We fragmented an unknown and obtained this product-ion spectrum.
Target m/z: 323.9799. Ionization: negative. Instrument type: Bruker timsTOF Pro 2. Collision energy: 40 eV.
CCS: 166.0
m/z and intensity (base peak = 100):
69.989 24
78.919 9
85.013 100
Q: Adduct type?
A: [M-H]-
Q: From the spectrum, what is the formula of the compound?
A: C12H12BrN3OS
Q: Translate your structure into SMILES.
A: CCc1nnsc1C(=O)Nc1ccc(Br)c(C)c1
